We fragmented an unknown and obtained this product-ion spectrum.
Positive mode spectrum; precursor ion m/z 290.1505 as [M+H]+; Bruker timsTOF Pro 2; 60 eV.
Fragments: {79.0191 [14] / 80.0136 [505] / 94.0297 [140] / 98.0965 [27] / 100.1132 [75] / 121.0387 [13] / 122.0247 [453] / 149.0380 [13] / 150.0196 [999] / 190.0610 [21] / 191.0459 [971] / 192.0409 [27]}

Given [M+H]+, one obtains M = 290.1505 - 1.0073 = 289.1432 Da.
Only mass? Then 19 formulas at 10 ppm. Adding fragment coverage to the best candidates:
C8H19N9OS -0.4 ppm, 100%
C12H20FN3O4 -1.9 ppm, 98%
C15H19N3O3 +2.0 ppm, 100%
C10H20ClN7O +5.0 ppm, 99%
Candidate C15H19N3O3 preferred (+2.0 ppm, RDBE 8); candidates such as C8H19N9OS achieve the same coverage only with more heteroatom kinds.
Key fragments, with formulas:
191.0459 C9H7N2O3+, loss of C6H13N
100.1132 C6H14N+, loss of C9H6N2O3
Possible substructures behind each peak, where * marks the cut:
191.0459 *C(=O)c1c(C)oc2ncn(C)c(=O)c12
100.1132 *N1CCCCCC1
Assigned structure c12c(C(=O)N3CCCCCC3)c(C)oc1ncn(C)c2=O; molecular formula C15H19N3O3.
